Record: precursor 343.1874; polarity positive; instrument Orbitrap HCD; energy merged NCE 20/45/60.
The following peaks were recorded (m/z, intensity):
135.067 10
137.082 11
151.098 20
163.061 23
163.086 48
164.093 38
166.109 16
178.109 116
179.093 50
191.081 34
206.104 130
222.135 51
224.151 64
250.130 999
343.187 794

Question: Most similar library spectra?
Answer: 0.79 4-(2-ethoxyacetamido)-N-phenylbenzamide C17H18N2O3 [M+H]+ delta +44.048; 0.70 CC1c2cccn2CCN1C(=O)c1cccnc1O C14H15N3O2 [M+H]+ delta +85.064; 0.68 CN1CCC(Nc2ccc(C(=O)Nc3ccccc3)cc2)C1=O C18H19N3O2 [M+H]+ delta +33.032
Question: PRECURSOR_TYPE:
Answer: [M+H]+
Question: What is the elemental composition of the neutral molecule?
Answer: C17H22N6O2
Question: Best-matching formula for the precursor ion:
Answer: C17H23N6O2+
Question: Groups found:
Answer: urea; benzene ring; morpholine; pyrimidine
Question: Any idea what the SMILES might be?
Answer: CN(C)c1nc(N2CCOCC2)ncc1NC(=O)Nc1ccccc1
